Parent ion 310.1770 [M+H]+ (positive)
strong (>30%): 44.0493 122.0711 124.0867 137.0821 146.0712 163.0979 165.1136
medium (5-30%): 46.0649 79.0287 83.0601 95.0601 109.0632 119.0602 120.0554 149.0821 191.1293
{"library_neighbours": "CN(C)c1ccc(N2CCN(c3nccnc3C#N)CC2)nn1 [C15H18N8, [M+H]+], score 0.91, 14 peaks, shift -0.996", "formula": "C16H19N7", "fragments": "165.1136 C8H13N4+, 146.0712 C8H8N3+, 137.0821 C6H9N4+, 124.0867 C6H10N3+, 122.0711 C6H8N3+", "smiles": "CN(C)c1ccc(N2CCN(c3cnccc3C#N)CC2)nn1", "name": "3-{4-[6-(dimethylamino)pyridazin-3-yl]piperazin-1-yl}pyridine-4-carbonitrile", "instrument": "Orbitrap ID-X", "collision_energy": "60% (normalized)"}
